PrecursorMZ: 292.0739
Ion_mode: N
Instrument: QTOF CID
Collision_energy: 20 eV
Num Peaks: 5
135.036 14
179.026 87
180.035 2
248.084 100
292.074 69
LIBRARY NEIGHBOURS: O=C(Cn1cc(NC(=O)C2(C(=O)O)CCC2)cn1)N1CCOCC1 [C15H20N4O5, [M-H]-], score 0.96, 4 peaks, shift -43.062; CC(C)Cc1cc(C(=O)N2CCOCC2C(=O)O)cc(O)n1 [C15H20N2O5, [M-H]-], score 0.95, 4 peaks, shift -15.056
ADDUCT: [M-H]-
CANDIDATE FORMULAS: C13H12FN3O4 (0.0 ppm), C8H13ClFN7O2 (+2.9 ppm), C16H11N3O3 (+3.9 ppm); 43 CHNOPSFCl formulas within 10 ppm
FORMULA: C13H12FN3O4
FRAGMENTS: 248.084 C12H11FN3O2-, 135.036 C7H4FN2-
SMILES: O=C(O)C1COCCN1C(=O)c1cc(F)cc2[nH]cnc12
